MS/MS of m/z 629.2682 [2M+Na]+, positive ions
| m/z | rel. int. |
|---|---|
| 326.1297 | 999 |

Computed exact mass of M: 303.1394
Top-ranked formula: C13H19F2N3O3
Ion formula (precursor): C26H38F4N6NaO6+
MS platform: Bruker timsTOF Pro 2
Energy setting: 20/40/60 eV combined
Collision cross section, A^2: 234.5
